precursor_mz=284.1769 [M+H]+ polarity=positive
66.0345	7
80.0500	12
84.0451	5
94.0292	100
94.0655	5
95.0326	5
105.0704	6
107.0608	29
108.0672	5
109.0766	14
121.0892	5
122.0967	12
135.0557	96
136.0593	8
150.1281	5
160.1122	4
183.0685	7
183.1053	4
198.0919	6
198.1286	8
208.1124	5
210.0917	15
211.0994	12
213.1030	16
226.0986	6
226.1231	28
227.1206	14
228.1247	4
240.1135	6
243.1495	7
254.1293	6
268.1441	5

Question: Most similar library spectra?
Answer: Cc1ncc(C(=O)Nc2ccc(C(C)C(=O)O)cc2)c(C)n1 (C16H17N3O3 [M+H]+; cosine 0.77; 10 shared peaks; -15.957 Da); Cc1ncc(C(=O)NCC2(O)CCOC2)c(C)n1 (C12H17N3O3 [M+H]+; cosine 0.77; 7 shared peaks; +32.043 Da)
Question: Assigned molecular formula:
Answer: C17H21N3O
Question: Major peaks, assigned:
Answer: 240.1135 C14H14N3O+, 135.0557 C7H7N2O+, 122.0967 C8H12N+, 109.0766 C6H9N2+, 107.0608 C6H7N2+
Question: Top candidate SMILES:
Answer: CCc1ccc(NC(=O)c2cnc(C)nc2C)cc1CC
Question: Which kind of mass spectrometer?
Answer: Bruker timsTOF Pro 2
Question: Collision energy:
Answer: 40 eV
